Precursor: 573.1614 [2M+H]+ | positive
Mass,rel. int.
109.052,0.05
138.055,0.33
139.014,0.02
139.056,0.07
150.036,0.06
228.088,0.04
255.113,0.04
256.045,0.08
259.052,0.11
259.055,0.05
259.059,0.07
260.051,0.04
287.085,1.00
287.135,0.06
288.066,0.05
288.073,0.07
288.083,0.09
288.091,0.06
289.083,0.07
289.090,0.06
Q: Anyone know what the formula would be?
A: C15H14N2O2S
Q: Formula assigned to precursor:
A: C30H29N4O4S2+
Q: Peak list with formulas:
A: 287.085 C15H15N2O2S+; 255.113 C15H15N2O2+; 150.036 C8H8NS+; 138.055 C7H8NO2+
Q: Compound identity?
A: 5-(3,4-dihydro-2H-1,4-benzothiazine-4-carbonyl)-1-methyl-1,2-dihydropyridin-2-one
Q: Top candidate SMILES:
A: Cn1cc(C(=O)N2CCSc3ccccc32)ccc1=O
Q: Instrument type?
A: Bruker timsTOF Pro 2
Q: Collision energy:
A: 60 eV
Q: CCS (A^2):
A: 250.3
